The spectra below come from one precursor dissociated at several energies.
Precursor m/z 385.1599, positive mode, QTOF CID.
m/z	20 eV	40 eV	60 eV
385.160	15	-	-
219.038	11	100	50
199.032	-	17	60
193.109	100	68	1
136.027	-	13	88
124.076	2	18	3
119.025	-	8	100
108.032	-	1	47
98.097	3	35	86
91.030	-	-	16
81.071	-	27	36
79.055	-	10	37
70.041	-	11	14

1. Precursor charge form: [M+H]+
2. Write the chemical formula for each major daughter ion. 219.038 C8H6F3N2O2+, 199.032 C8H5F2N2O2+, 98.097 C6H12N+, 81.071 C6H9+, 70.041 C2H4N3+
3. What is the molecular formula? C16H19F3N6O2
4. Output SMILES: O=C(Nc1ccc(OCC(F)(F)F)nc1)N1CCC(Cn2cncn2)CC1
5. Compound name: 4-[(1H-1,2,4-triazol-1-yl)methyl]-N-[6-(2,2,2-trifluoroethoxy)pyridin-3-yl]piperidine-1-carboxamide
